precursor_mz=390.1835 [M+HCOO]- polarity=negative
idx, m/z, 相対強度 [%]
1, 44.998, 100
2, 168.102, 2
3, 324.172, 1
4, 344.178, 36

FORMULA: C19H24FN3O2
FRAGMENTS: 344.178 C19H23FN3O2-
INSTRUMENT: Orbitrap ID-X
COLLISION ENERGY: NCE 20%
